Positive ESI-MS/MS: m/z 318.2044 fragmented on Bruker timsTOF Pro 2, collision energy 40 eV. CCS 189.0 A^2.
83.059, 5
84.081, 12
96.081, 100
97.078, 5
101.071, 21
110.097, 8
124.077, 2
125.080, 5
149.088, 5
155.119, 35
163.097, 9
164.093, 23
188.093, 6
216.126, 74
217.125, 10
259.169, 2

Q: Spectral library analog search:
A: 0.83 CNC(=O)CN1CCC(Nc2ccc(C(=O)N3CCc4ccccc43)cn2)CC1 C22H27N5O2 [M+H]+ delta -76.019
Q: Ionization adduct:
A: [M+H]+
Q: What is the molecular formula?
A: C15H23N7O
Q: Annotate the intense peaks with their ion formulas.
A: 216.126 C11H14N5+; 188.093 C9H10N5+; 164.093 C7H10N5+; 155.119 C8H15N2O+; 110.097 C7H12N+; 101.071 C4H9N2O+; 96.081 C6H10N+; 84.081 C5H10N+
Q: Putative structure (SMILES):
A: CCc1cc(NC2CCN(CC(=O)NC)CC2)n2ncnc2n1
Q: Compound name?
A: 2-[4-({5-ethyl-[1,2,4]triazolo[1,5-a]pyrimidin-7-yl}amino)piperidin-1-yl]-N-methylacetamide
